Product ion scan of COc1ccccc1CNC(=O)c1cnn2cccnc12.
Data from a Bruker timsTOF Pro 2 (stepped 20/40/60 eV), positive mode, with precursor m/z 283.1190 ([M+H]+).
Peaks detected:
91.055, 79%
93.071, 6%
118.041, 7%
121.066, 100%
146.036, 41%
